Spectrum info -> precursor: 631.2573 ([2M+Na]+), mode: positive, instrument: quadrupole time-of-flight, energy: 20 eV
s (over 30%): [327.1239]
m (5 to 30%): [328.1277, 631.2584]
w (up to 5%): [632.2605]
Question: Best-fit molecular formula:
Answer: C15H17FN4O2
